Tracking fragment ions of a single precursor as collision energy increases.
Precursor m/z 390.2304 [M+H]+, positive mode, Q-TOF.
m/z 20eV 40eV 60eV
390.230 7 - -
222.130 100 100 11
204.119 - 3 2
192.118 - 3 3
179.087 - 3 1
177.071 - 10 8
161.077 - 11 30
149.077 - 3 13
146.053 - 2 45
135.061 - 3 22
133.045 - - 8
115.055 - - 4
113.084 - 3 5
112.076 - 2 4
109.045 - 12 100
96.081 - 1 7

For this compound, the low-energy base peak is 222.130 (C13H17FNO+) and the high-energy base peak is 109.045 (C7H6F+).
fragments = 222.130 C13H17FNO+, 161.077 C11H10F+, 149.077 C10H10F+, 146.053 C10H7F+, 135.061 C9H8F+, 109.045 C7H6F+
formula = C20H28FN5O2
smiles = OCC1(Cc2ccc(F)cc2)CCN(Cc2nnnn2CC2CCOCC2)C1
name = {3-[(4-fluorophenyl)methyl]-1-({1-[(oxan-4-yl)methyl]-1H-1,2,3,4-tetrazol-5-yl}methyl)pyrrolidin-3-yl}methanol
